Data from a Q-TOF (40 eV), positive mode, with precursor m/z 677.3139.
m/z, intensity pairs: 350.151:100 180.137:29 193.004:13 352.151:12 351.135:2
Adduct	[2M+Na]+
Formula	C15H25N3O3S
Smiles	COCc1csc(NC(=O)N(C)CC2(O)CCCCCC2)n1
